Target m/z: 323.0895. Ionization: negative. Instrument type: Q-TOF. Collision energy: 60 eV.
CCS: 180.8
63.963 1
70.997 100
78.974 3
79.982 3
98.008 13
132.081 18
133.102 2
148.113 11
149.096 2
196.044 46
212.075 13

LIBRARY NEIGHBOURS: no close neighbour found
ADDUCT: [M-H]-
FORMULA: C15H20N2O2S2
SMILES: C(NS(=O)(=O)c1ccc(C(C)(C)C)cc1)c1scnc1C
